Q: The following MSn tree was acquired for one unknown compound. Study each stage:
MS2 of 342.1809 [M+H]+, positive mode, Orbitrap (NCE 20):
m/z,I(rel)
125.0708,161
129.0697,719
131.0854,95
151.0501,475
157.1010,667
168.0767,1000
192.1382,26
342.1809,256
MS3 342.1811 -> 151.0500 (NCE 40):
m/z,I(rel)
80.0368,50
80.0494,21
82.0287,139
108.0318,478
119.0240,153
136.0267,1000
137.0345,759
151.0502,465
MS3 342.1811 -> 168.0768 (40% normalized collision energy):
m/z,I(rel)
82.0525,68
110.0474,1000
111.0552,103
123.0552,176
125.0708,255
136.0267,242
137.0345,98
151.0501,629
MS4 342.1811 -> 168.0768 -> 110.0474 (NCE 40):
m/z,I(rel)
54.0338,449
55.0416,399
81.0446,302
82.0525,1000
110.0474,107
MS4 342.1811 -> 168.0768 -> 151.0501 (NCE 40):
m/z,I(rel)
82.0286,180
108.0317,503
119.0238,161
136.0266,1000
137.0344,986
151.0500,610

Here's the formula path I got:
C19H24N3O3+ -(C12H17NO)-> C7H7N2O2+
C19H24N3O3+ -(C12H14O)-> C7H10N3O2+ -(C2H4NO)-> C5H6N2O+
C19H24N3O3+ -(C12H14O)-> C7H10N3O2+ -(H3N)-> C7H7N2O2+
1. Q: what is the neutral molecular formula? C19H23N3O3
2. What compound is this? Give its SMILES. COc1ccc(NC(=O)NC(CC2CCOC2)c2ccccc2)cn1
